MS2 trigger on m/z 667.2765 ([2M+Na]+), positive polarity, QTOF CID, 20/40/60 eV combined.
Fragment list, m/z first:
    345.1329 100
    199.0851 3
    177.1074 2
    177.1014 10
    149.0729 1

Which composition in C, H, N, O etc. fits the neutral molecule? C18H18N4O2. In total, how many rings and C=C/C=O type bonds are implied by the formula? 12. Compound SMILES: c1ccc(-c2nc(C3CN(Cc4ccccn4)CCO3)no2)cc1.
